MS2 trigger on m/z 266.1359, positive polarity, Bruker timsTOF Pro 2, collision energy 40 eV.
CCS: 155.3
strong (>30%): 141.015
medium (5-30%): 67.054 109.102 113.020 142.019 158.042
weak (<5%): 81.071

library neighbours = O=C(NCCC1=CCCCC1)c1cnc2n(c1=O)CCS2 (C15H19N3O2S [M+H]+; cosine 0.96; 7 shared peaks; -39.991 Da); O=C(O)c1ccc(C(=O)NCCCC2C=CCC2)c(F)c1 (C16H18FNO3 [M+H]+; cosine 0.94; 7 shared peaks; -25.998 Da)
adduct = [M+H-H2O]+
candidate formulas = C12H20F3NO3 (-1.2 ppm), C15H19F2NO2 (+2.8 ppm), C12H26ClNO2S (+6.7 ppm), C11H26NO3PS (+7.4 ppm), C14H21NO5 (-9.8 ppm); 19 CHNOPSFCl formulas within 10 ppm
formula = C15H19F2NO2
precursor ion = C15H18F2NO+
groups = amide, alcohol, benzene ring, aryl fluoride
smiles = CC1(CNC(=O)c2cccc(F)c2F)CCCCC1O
